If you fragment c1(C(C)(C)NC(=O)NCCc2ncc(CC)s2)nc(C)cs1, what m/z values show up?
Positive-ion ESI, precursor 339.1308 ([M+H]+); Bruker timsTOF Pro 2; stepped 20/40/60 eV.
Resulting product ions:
major [over 30%]: 128.054 / 140.054 / 157.080 / 183.060
moderate [5 to 30%]: 87.027 / 125.030 / 127.046
minor [up to 5%]: 112.023 / 339.131
